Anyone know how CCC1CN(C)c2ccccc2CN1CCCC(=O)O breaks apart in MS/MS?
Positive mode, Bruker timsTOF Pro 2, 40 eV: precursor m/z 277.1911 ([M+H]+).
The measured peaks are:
70.0658:7[C4H8N+] 84.0448:6[C4H6NO+] 87.0442:11[C4H7O2+] 110.0962:11[C7H12N+] 118.0650:9[C8H8N+] 119.0729:7[C8H9N+] 120.0815:13[C8H10N+] 126.0917:16[C7H12NO+] 132.0809:17[C9H10N+] 134.0970:100[C9H12N+] 144.0814:18[C10H10N+] 146.0954:6[C10H12N+] 158.0972:11[C11H12N+] 159.1042:11[C11H13N+] 162.1282:44[C11H16N+] 176.1441:18[C12H18N+]
